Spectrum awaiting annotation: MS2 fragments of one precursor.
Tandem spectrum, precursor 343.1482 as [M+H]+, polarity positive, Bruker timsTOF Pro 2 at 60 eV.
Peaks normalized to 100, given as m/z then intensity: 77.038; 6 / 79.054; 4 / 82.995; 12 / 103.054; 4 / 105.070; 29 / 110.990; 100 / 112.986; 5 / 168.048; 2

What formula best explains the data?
C19H22N2O2S
Functional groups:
amide; benzene ring; thiophene
Annotated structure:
Cc1cccc(CC(=O)N2CCCN(C(=O)c3ccsc3)CC2)c1
